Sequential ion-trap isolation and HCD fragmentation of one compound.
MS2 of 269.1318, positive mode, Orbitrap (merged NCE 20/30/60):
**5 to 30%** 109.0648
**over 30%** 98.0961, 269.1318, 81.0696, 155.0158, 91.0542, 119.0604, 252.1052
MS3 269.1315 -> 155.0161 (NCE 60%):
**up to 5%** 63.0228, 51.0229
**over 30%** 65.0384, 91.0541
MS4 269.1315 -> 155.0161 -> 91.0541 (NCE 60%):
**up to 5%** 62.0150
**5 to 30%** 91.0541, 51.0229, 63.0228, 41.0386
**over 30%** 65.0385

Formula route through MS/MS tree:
C13H21N2O2S+ -(C6H14N2)-> C7H7O2S+ -(O2S)-> C7H7+
Precursor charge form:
[M+H]+
So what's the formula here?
C13H20N2O2S
Structure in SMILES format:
C1(N)CCCCC1NS(=O)(=O)c1ccc(C)cc1
